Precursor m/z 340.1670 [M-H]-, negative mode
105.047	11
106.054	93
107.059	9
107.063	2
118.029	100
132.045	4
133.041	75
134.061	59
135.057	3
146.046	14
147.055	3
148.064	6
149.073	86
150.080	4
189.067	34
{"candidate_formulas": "C19H23N3O3 (+1.0 ppm), C16H33Cl2NS (+9.4 ppm), C11H24FN5O6 (+9.4 ppm); 42 CHNOPSFCl formulas within 10 ppm", "formula": "C19H23N3O3", "fragments": "189.067 C10H9N2O2-; 149.073 C8H9N2O-; 148.064 C8H8N2O-; 134.061 C8H8NO-; 133.041 C7H5N2O-; 118.029 C7H4NO-; 106.054 C6H6N2-; 105.047 C6H5N2-", "smiles": "COc1ccc(CN(C)CC(=O)Nc2ccc(NC(C)=O)cc2)cc1", "instrument": "Bruker timsTOF Pro 2", "collision_energy": "60 eV", "ccs": "195.6"}
